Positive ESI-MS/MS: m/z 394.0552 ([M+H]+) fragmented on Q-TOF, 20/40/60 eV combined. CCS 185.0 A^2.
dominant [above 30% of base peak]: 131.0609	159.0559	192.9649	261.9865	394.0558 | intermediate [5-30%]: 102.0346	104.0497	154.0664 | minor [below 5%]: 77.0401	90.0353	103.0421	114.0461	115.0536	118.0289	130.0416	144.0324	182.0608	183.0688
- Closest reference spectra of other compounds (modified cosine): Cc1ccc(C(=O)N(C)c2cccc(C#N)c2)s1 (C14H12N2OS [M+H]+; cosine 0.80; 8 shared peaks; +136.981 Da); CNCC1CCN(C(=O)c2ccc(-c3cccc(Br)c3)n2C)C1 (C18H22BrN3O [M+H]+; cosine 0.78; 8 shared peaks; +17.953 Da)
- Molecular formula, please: C20H16BrN3O
- Report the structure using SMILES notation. CN(C(=O)c1ccc(-c2ccccc2Br)n1C)c1cccc(C#N)c1
